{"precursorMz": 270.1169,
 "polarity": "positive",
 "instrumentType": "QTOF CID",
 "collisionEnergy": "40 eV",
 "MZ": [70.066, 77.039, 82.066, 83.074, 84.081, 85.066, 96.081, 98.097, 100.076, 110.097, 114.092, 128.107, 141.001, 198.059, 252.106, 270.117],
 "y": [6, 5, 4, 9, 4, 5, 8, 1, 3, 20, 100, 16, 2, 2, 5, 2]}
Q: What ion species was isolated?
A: [M+H]+
Q: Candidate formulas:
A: C13H19NO3S (+3.9 ppm), C14H12FN5 (+7.2 ppm), C10H23NO3S2 (-8.6 ppm); 17 CHNOPSFCl formulas within 10 ppm
Q: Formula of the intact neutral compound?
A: C13H19NO3S
Q: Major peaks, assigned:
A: 128.107 C7H14NO+, 114.092 C6H12NO+, 110.097 C7H12N+
Q: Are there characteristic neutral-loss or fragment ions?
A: 77.039 = phenyl, 70.066 = pyrrolinium (proline/pyrrolidine immonium)
Q: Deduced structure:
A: O=S(=O)(CCN1CCCC1CO)c1ccccc1
Q: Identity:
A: [(2S)-1-[2-(benzenesulfonyl)ethyl]pyrrolidin-2-yl]methanol
